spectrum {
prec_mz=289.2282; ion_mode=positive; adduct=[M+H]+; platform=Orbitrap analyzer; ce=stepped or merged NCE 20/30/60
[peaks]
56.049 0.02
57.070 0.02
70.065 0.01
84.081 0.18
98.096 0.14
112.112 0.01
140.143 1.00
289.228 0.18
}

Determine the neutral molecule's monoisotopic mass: 288.2202. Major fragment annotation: 140.143 C9H18N+, 98.096 C6H12N+, 84.081 C5H10N+. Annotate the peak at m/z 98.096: C6H12N+. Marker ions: 84.081 = tetrahydropyridinium (piperidine type); 57.070 = butyl cation. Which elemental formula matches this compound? C18H28N2O. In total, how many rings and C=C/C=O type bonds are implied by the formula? 6. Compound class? Carboxylic acids and derivatives / Amino acids, peptides, and analogues. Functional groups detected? amide, tertiary amine, benzene ring, piperidine. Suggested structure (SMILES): CCCCN1CCCCC1C(=O)Nc1c(C)cccc1C. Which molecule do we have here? Levobupivacaine.
